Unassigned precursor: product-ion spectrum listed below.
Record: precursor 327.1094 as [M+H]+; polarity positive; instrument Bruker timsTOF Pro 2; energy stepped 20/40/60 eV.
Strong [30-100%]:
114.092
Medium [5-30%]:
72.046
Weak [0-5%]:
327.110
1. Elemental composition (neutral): C14H16F2N4OS
2. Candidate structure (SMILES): CN(C)C(=O)CCCSc1n[nH]c(-c2cc(F)cc(F)c2)n1
